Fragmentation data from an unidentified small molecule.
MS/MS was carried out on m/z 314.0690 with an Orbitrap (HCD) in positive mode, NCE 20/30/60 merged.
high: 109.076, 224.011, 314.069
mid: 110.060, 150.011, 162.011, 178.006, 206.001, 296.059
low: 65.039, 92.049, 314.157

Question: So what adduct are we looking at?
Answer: [M+H]+
Question: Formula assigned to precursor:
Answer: C16H13ClN3O2+
Question: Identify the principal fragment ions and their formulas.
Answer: 206.001 C10H5ClNO2+; 178.006 C9H5ClNO+; 162.011 C9H5ClN+; 150.011 C8H5ClN+; 109.076 C6H9N2+
Question: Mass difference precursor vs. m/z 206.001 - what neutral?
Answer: C6H8N2
Question: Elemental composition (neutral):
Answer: C16H12ClN3O2
Question: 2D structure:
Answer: Cc1cccnc1NC(=O)c1c[nH]c2c(Cl)cccc2c1=O
Question: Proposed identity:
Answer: 8-chloro-4-hydroxy-N-(3-methylpyridin-2-yl)quinoline-3-carboxamide
